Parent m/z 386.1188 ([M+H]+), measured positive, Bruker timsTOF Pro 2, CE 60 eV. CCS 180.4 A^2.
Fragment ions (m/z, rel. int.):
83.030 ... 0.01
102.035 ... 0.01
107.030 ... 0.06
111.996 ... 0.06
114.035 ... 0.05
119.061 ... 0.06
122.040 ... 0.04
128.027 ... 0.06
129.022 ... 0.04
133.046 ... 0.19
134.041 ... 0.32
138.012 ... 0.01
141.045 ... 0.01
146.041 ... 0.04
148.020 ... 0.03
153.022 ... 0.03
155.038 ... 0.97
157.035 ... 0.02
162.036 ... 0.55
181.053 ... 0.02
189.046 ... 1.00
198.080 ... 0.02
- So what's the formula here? C19H17ClFN5O
- In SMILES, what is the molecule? O=C(c1c[nH]nc1-c1ccccc1F)N1CCN(c2ncccc2Cl)CC1
